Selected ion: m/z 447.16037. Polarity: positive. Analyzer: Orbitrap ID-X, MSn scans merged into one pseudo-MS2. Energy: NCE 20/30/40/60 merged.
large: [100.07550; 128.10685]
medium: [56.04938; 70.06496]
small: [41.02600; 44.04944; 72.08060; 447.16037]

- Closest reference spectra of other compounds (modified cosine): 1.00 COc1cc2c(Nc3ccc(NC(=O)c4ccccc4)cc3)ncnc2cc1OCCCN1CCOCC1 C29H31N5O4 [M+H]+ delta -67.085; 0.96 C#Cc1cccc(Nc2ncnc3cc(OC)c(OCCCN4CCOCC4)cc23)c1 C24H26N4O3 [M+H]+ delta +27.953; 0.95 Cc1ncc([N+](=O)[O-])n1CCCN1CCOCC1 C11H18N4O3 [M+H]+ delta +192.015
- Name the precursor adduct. [M+H]+
- State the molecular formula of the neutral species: C22H24ClFN4O3
- What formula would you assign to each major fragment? 128.10685 C7H14NO+; 100.07550 C5H10NO+; 72.08060 C4H10N+; 70.06496 C4H8N+; 56.04938 C3H6N+
- Fingerprint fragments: 100.07550 = methylene-morpholinium
- SMILES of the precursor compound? COc1cc2ncnc(Nc3ccc(F)c(Cl)c3)c2cc1OCCCN1CCOCC1
- Any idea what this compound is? Gefitinib
